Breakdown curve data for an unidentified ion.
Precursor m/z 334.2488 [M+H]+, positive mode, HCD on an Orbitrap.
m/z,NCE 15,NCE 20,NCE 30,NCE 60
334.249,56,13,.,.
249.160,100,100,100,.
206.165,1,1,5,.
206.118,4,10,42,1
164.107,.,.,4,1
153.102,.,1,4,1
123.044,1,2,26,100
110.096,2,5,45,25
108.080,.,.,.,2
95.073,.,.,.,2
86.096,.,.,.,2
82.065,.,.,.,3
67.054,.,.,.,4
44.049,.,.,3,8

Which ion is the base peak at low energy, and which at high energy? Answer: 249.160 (C14H21N2O2+) and 123.044 (C7H7O2+), respectively.
Which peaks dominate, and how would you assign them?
249.160 C14H21N2O2+; 206.118 C12H16NO2+; 123.044 C7H7O2+; 110.096 C7H12N+
What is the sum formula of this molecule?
C19H31N3O2
Proposed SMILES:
Cc1cc(C)c(C(=O)NCC2(N3CCCCC3)CCN(C)CC2)o1
